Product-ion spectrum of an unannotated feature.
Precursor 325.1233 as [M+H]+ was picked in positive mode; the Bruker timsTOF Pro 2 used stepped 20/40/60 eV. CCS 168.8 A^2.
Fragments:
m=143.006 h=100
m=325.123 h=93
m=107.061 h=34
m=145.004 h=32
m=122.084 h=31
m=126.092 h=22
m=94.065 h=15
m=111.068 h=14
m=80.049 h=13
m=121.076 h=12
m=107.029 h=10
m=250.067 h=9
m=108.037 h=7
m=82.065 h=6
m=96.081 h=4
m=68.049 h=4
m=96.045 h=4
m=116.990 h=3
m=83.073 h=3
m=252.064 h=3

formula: C15H18ClFN4O
smiles: COC1CN(Cc2c(F)cccc2Cl)CC1c1cn(C)nn1
